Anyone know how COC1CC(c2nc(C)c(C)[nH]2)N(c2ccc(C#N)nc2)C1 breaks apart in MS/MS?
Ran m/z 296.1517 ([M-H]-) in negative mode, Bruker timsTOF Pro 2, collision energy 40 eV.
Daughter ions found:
data <- data.frame(mass = c(91.0305, 103.0300, 116.0253, 117.0331, 118.0410, 131.0613, 133.0775, 135.0921, 146.0729, 221.0847, 237.1151, 248.0946),
  abundance = c(6, 2, 5, 4, 100, 2, 35, 5, 2, 3, 2, 14),
  ion = c("C5H3N2-", "C6H3N2-", "C6H2N3-", NA, "C6H4N3-", "C8H7N2-", "C8H9N2-", "C8H11N2-", "C8H8N3-", "C13H9N4-", "C14H13N4-", "C14H10N5-"))
Ion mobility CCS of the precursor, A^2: 173.9
